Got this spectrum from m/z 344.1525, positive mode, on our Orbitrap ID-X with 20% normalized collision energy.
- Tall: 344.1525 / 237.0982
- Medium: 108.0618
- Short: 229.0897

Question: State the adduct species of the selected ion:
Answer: [M+H]+
Question: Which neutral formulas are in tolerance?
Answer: C16H25NO5S (-0.4 ppm), C11H24Cl2FN7 (-0.6 ppm), C14H19F2N5O3 (-1.1 ppm), C9H25N7O3S2 (-2.3 ppm), C17H26FNOS2 (+3.6 ppm); 24 CHNOPSFCl formulas within 5 ppm
Question: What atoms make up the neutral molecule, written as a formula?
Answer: C14H19F2N5O3
Question: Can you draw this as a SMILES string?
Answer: O=C(Cn1cc(NC(=O)N2CCC(F)(F)C2)cn1)N1CCOCC1
